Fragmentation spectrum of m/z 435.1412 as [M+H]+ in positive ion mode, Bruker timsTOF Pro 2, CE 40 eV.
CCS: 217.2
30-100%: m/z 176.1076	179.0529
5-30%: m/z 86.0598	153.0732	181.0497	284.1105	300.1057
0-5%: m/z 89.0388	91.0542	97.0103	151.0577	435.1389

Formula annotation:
C21H26N2O4S2
Molecular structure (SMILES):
O=C(NCc1ccc(S(=O)(=O)N2CCOCC2)cc1)c1cc2c(s1)CCCCC2
Known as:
N-{[4-(morpholine-4-sulfonyl)phenyl]methyl}-4H,5H,6H,7H,8H-cyclohepta[b]thiophene-2-carboxamide
